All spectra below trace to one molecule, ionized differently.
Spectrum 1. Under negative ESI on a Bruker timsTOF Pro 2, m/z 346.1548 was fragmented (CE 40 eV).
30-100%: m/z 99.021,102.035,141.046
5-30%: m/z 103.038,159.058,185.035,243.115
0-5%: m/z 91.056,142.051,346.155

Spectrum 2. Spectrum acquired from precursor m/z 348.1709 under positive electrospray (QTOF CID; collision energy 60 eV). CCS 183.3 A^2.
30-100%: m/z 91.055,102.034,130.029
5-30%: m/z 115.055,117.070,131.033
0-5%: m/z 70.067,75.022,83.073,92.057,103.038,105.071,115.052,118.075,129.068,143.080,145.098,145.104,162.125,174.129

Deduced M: 347.1621 from 346.1548 as [M-H]-, 347.1636 from 348.1709 as [M+H]+.
Question: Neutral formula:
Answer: C21H21N3O2
Question: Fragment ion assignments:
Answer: from the [M+H]+ precursor, 130.029 C8H4NO+; 117.070 C9H9+; 115.055 C9H7+; 102.034 C7H4N+; 91.055 C7H7+
Question: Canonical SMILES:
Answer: N#Cc1ccc(C(=O)NCC(=O)N2CCCC2Cc2ccccc2)cc1
